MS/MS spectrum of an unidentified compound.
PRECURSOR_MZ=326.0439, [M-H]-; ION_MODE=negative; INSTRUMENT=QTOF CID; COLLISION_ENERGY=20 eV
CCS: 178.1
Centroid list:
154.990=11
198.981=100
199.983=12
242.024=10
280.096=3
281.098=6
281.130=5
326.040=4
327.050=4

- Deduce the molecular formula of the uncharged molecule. C14H14ClNO6
- Top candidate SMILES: N1(C(=O)c2cc(Cl)c3c(c2)OCO3)CCOC(CC(=O)O)C1
